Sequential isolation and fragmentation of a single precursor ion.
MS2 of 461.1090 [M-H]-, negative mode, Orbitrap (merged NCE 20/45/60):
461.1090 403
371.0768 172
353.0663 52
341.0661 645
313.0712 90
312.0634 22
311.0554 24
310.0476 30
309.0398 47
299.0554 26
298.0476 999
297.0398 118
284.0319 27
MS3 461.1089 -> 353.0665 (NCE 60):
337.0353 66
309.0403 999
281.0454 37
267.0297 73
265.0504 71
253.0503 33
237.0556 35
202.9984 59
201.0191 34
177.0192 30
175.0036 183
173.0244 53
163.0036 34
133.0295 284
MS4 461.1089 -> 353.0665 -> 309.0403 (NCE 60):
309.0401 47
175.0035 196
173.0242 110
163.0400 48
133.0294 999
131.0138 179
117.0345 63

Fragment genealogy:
C22H21O11- -(C3H8O4)-> C19H13O7- -(C2H4O)-> C17H9O6-
{"formula": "C22H22O11", "class": "Phenylpropanoids and polyketides > Flavonoids", "np_class": "Shikimates and Phenylpropanoids; Flavonoids", "smiles": "COc1cc(-c2cc(=O)c3c(O)c(C4OC(CO)C(O)C(O)C4O)c(O)cc3o2)ccc1O", "name": "Isoscoparin"}
